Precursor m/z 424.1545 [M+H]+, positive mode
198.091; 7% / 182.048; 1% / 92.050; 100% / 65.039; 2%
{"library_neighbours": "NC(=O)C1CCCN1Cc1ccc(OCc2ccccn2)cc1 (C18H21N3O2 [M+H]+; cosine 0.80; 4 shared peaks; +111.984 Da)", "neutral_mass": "423.1462", "formula": "C22H22ClN5O2", "fragments": "198.091 C13H12NO+; 92.050 C6H6N+", "smiles": "c1(OCc2cccnc2)ccc(CNC(=O)c2nc(N3CCCC3)ncc2Cl)cc1", "instrument": "Bruker timsTOF Pro 2", "collision_energy": "40 eV", "ccs": "198.5"}
